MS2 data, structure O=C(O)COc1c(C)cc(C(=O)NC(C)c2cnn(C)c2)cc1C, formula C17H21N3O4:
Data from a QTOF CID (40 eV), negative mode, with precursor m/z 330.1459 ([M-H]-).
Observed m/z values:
strong (>30%): 272.1403 [C15H18N3O2-] 121.0651 [C8H9O-]
medium (5-30%): 164.0733 [C9H10NO2-] 163.0627 [C9H9NO2-]
weak (<5%): 120.0573 [C6H6N3-]
